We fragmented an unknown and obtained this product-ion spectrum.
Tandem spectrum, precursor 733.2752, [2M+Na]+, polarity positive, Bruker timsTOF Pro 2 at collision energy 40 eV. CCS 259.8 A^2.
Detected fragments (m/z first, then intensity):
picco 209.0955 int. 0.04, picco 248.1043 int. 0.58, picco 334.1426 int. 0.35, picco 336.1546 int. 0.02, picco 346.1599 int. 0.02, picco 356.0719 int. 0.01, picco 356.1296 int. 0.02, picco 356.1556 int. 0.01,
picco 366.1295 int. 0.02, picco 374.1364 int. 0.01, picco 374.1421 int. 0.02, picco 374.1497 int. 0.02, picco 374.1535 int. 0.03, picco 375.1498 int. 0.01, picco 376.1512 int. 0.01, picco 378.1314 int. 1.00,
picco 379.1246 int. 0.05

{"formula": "C20H21NO5", "groups": "carboxylic acid; amide; methoxy; benzene ring", "smiles": "COC(C)(C(=O)O)C(=O)NCc1ccc(-c2ccc3c(c2)CCO3)cc1"}
